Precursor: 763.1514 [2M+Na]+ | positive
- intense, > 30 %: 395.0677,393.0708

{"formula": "C16H14ClF3N4O", "instrument": "Bruker timsTOF Pro 2", "collision_energy": "20 eV", "ccs": "269.9"}
